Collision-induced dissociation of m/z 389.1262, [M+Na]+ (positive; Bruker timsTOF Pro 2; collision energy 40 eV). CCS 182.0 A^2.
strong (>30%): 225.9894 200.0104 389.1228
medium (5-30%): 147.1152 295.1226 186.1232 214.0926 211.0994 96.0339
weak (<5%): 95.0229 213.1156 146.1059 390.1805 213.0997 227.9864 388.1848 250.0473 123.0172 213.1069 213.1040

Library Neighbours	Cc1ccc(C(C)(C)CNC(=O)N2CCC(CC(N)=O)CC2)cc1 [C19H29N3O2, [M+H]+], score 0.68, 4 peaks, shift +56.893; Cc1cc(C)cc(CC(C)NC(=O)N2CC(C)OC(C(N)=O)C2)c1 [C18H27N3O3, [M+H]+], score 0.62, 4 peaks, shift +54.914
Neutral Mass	366.1362
Formula	C16H22N4O4S
Fragments	295.1226 C13H19N4O2S+, 225.9894 C5H5N3NaO4S+, 213.0997 C11H14N2NaO+, 200.0104 C4H7N3NaO3S+
Smiles	Cc1cc(C)c(CCNC(=O)Nc2nc(CS(C)(=O)=O)no2)c(C)c1
Name	3-[3-(methanesulfonylmethyl)-1,2,4-oxadiazol-5-yl]-1-[2-(2,4,6-trimethylphenyl)ethyl]urea
